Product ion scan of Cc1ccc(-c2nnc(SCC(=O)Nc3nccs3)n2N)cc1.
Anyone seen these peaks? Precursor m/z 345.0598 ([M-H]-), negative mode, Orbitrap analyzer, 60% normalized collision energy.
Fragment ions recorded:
41.9981[20] (CNO-) | 56.9800[23] (C2HS-) | 57.9752[100] (CNS-) | 65.0140[10] | 99.0017[41] (C3H3N2S-) | 158.0718[15] (C9H8N3-) | 161.0299[15] | 189.0360[67] | 190.0438[45] (C9H8N3S-) | 199.0619[51] | 205.0547[10] (C9H9N4S-) | 245.0496[7] (C11H9N4OS-)
